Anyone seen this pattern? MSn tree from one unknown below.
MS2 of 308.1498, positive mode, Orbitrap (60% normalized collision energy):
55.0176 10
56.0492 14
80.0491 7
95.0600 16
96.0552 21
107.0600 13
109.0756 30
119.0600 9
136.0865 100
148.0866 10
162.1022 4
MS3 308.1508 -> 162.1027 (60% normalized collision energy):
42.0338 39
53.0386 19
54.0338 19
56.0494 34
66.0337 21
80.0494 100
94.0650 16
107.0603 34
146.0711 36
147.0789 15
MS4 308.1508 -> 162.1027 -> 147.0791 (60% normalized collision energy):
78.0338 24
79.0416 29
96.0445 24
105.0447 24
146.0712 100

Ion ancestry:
C17H18N5O+ -(C8H6N2O)-> C9H12N3+ -(CH3)-> C8H9N3+
Q: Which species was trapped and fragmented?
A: [M+H]+
Q: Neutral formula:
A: C17H17N5O
Q: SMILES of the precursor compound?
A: Cc1cnc(C)c(N2CC(c3nc(-c4ccccc4)no3)C2)n1
